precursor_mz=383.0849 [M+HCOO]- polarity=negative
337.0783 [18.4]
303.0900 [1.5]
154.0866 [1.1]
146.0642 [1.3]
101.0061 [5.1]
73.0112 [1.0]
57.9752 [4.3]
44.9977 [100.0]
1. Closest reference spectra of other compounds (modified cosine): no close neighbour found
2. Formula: C16H19ClN2O2S
3. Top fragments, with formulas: 337.0783 C16H18ClN2O2S-; 57.9752 CNS-
4. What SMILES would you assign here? CC(C)(C)NC(=O)CSCc1cc(-c2ccc(Cl)cc2)no1
5. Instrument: Orbitrap ID-X
6. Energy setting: stepped or merged NCE 15/20/60
